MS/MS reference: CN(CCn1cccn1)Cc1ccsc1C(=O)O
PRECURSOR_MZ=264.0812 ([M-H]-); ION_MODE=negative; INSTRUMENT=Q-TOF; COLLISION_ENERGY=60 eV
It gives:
66.034 | 11 (C4H4N-)
67.029 | 30 (C3H3N2-)
82.995 | 100 (C4H3S-)
